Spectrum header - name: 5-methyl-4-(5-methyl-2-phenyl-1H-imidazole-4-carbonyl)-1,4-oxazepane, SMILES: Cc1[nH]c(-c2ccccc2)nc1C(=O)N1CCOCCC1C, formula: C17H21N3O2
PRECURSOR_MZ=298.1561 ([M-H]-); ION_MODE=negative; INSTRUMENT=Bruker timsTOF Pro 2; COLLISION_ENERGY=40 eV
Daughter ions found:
mz = 157.0772 226.0988 156.0694 298.1550 272.1402 170.0845 201.0675 184.0644 183.0932 182.0726
INTENSITY = 1.000 0.210 0.120 0.092 0.052 0.027 0.027 0.025 0.021 0.020
ann = [C10H9N2-] [C13H12N3O-] [C10H8N2-] [C17H20N3O2-] [C15H18N3O2-] - - [C11H8N2O-] - [C11H8N3-]
CCS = 175.1
